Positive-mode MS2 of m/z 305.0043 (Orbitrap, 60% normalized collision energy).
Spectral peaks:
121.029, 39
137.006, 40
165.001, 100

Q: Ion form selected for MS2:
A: [M+H]+
Q: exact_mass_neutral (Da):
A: 303.9961
Q: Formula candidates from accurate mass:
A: C10H12ClF3OS2 (0.0 ppm), C15H9ClO3S (+3.1 ppm), C13H11ClF2S2 (+3.8 ppm); 37 CHNOPSFCl formulas within 5 ppm
Q: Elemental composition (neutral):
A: C15H9ClO3S
Q: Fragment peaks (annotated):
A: 165.001 C8H5O2S+
Q: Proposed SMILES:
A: O=c1oc2ccccc2c(O)c1Sc1ccc(Cl)cc1
